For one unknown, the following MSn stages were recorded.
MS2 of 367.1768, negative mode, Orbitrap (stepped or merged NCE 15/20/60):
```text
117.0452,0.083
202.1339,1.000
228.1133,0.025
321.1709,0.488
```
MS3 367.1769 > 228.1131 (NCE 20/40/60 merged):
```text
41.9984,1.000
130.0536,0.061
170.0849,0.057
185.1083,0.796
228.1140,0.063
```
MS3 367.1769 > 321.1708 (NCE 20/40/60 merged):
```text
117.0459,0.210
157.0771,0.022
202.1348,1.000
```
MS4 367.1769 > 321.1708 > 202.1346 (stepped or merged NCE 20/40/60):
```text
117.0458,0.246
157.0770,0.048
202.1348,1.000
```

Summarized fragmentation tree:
C20H23N4O3- -(C7H9NO2)-> C13H14N3O-
C20H23N4O3- -(CH2O2)-> C19H21N4O- -(C7H5NO)-> C12H16N3-
Which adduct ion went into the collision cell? [M+HCOO]-. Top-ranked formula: C19H22N4O. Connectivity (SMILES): c12ccccc1[nH]c(C(NC(=O)Nc1ccccc1)C(C)CC)n2.
